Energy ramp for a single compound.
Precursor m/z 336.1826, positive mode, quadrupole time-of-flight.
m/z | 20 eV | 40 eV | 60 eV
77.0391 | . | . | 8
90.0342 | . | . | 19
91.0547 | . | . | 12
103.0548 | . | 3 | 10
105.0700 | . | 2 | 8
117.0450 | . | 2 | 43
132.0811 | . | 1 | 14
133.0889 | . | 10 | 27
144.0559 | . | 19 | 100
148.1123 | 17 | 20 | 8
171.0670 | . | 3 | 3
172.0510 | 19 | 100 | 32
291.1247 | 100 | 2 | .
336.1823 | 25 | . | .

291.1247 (C17H15N4O+) dominates at low energy and 144.0559 (C8H6N3+) at high energy.
Give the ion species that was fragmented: [M+H]+. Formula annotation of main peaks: 291.1247 C17H15N4O+; 172.0510 C9H6N3O+; 148.1123 C10H14N+; 144.0559 C8H6N3+; 133.0889 C9H11N+; 132.0811 C9H10N+; 103.0548 C8H7+; 91.0547 C7H7+. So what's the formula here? C19H21N5O. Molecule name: N-[2-(dimethylamino)-1-phenylethyl]-4-(1H-1,2,4-triazol-5-yl)benzamide. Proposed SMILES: CN(C)CC(NC(=O)c1ccc(-c2ncn[nH]2)cc1)c1ccccc1.
